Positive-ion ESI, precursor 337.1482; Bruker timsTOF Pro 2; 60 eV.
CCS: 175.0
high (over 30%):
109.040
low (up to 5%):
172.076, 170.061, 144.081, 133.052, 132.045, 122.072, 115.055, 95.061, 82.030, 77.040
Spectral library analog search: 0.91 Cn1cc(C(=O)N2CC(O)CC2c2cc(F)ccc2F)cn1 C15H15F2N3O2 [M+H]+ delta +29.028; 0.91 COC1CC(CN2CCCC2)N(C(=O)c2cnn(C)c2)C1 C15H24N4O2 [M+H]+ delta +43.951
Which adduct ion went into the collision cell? [M+H]+
Possible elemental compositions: C16H18F2N4O2 (+3.4 ppm), C19H17FN4O (+6.8 ppm), C11H16F4N8 (-7.4 ppm); 52 CHNOPSFCl formulas within 10 ppm
Elemental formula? C16H18F2N4O2
Formula, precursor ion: C16H19F2N4O2+
Calculate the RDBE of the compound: 9
Predicted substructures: amide; aniline nitrogen; benzene ring; pyrrolidine; pyrazole
Can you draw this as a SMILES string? Cn1cc(C(=O)NC2CCN(c3ccccc3OC(F)F)C2)cn1
